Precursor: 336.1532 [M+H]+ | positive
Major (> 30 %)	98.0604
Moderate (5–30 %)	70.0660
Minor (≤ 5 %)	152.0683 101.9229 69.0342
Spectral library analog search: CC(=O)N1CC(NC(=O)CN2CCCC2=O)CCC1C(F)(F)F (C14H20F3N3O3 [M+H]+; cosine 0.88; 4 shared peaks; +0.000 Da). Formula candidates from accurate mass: C14H20F3N3O3 (+0.7 ppm), C12H17N9O3 (+1.5 ppm), C20H18FN3O (+7.6 ppm), C16H27ClFNOS (-8.0 ppm), C12H22FN5O3S (+9.5 ppm); 43 CHNOPSFCl formulas within 10 ppm. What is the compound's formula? C14H20F3N3O3. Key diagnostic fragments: 70.0660 = pyrrolinium (proline/pyrrolidine immonium). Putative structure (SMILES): CC(=O)NC1CCC(C(F)(F)F)N(C(=O)CN2CCCC2=O)C1. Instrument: Bruker timsTOF Pro 2. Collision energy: 60 eV. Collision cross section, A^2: 165.1.
